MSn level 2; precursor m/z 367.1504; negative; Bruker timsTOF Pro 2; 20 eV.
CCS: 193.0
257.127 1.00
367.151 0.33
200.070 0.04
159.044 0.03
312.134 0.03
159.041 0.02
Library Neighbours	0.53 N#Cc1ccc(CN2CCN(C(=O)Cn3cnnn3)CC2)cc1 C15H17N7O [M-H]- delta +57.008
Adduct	[M-H]-
Formula	C16H19F3N6O
Fragments	257.127 C13H16F3N2-; 200.070 C10H9F3N-
Groups	amide, tertiary amine, benzene ring, piperazine, trifluoromethyl
Smiles	Cc1cc(C(F)(F)F)ccc1CN1CCN(C(=O)Cn2cnnn2)CC1
Name	1-(4-{[2-methyl-4-(trifluoromethyl)phenyl]methyl}piperazin-1-yl)-2-(1H-1,2,3,4-tetrazol-1-yl)ethan-1-one
